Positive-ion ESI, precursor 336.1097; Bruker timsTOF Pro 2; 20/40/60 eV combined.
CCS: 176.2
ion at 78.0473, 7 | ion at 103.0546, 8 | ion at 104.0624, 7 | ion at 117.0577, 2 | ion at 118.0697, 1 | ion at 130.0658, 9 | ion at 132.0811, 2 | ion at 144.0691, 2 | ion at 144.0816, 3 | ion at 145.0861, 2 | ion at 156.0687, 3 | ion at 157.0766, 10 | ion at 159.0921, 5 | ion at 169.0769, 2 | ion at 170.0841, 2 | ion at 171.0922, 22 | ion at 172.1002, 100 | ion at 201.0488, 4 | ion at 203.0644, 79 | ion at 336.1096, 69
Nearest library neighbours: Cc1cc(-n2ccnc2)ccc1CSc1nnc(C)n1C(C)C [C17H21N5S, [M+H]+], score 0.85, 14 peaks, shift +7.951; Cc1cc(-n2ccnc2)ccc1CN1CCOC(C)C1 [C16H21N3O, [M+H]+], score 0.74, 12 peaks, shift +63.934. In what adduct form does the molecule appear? [M+H]+. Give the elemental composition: C15H15F2N5S. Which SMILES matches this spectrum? Cc1cc(-n2ccnc2)ccc1CSc1nnc(C(F)F)n1C.
